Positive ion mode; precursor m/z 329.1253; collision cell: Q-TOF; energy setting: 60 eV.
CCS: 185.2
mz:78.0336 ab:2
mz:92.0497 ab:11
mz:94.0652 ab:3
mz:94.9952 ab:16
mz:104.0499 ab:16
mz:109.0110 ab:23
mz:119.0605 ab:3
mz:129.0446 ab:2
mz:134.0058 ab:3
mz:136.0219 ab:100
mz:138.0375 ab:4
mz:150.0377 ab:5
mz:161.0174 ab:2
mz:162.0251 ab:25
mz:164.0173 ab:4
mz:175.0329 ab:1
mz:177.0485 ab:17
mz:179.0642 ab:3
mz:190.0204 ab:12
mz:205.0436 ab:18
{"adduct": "[M+H]+", "formula": "C14H18F2N4OS", "rdbe": "7", "smiles": "Cc1nc(-c2cc(C(=O)NC(CCN)C(F)F)n(C)c2)cs1"}
